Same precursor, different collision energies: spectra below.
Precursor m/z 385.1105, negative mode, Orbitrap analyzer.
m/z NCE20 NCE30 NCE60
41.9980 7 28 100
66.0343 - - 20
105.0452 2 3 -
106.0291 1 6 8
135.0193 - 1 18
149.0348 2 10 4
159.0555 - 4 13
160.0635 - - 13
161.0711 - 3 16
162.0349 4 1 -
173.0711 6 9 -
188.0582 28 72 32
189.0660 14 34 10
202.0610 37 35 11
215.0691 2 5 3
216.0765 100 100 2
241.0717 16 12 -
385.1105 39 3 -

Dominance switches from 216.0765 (C11H10N3O2-) to 41.9980 (CNO-) across the collision energy range.
adduct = [M-H]-
fragments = 241.0717 C12H9N4O2-, 216.0765 C11H10N3O2-, 202.0610 C10H8N3O2-, 188.0582 C10H8N2O2-, 149.0348 C7H5N2O2-, 66.0343 C4H4N-, 41.9980 CNO-
formula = C19H16F2N4O3
smiles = c1(C2CC2)noc(-c2ccc(=O)n(CC(=O)NCc3ccc(F)cc3F)c2)n1
